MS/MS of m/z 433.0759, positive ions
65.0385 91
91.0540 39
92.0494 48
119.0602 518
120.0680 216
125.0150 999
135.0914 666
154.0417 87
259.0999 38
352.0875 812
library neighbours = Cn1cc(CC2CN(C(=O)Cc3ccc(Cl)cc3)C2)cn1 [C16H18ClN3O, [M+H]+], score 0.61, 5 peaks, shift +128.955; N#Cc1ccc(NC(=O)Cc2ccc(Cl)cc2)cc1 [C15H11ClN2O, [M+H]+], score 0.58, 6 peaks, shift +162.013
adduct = [M+NH4]+
neutral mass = 415.0427
candidate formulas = C20H12F2NO5P (-0.1 ppm), C16H13Cl2F2N5O2 (+1.5 ppm), C16H18ClN3O4S2 (-1.6 ppm), C15H10FN9OS2 (-3.1 ppm), C20H9F4N3OS (+4.4 ppm); 124 CHNOPSFCl formulas within 5 ppm
formula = C16H18ClN3O4S2
diagnostic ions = 125.0150 = chlorobenzyl; 91.0540 = benzyl/tropylium
smiles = CN1c2ccccc2N(CCNS(=O)(=O)Cc2ccc(Cl)cc2)S1(=O)=O
instrument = Orbitrap ID-X, MSn scans merged into one pseudo-MS2
collision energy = NCE 15/20/40/60 merged
